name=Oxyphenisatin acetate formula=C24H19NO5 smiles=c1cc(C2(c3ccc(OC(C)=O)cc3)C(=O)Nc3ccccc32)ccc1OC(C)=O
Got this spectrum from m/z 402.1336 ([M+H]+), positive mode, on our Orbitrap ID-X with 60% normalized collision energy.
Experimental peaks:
mass/charge | Int. | annotation
224.0707 | 100 | C14H10NO2+
196.0755 | 28 | C13H10NO+
197.0598 | 4 | 
223.0630 | 3 | C14H9NO2+
